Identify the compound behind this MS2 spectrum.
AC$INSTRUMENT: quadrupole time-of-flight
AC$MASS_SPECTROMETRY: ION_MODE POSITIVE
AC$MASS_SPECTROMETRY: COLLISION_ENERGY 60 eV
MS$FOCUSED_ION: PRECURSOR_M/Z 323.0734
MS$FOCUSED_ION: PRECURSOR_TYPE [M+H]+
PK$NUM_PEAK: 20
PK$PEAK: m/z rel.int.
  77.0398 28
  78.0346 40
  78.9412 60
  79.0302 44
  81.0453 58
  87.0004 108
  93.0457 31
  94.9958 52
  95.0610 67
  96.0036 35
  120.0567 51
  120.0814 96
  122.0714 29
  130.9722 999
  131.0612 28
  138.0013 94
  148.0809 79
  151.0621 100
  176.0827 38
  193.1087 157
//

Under [M+H]+, neutral M equals 323.0734 - 1.0073 = 322.0661 Da.
Note: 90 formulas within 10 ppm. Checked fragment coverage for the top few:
C10H16FN4O3PS -1.1 ppm, 100%
C14H15ClN4OS +1.9 ppm, 100%
C13H15N4O2PS +2.5 ppm, 100%
Candidates C14H15ClN4OS and C13H15N4O2PS share identical fragment coverage; final call C14H15ClN4OS (+1.9 ppm, RDBE 9).
Subformula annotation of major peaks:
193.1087 C9H13N4O+, loss of C5H3ClS
176.0827 C9H10N3O+, loss of C5H6ClNS
151.0621 C6H7N4O+, loss of C8H9ClS
138.0013 C6H4NOS+, loss of C8H12ClN3
130.9722 C5H4ClS+, loss of C9H12N4O
96.0036 C5H4S+, loss of C9H12ClN4O
94.9958 C5H3S+, loss of C9H13ClN4O
81.0453 C4H5N2+, loss of C10H11ClN2OS
Parts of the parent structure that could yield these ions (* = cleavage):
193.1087 *NC(=O)c1ccc(N2CCCC2)nn1
176.0827 *C(=O)c1ccc(N2CCCC2)nn1
138.0013 *C(=O)NCc1ccc(*)s1
130.9722 *Cc1ccc(Cl)s1
Output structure O=C(NCc1ccc(Cl)s1)c1ccc(N2CCCC2)nn1, formula C14H15ClN4OS.
